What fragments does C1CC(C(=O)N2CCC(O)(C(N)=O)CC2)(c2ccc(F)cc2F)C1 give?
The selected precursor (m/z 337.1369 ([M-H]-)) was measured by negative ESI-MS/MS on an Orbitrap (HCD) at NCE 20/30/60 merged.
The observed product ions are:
strong [> 30 %]: [337.1369; 190.0673; 162.0356]
medium [5–30 %]: [125.0717; 41.9981]
weak [≤ 5 %]: [317.1309; 253.0791]
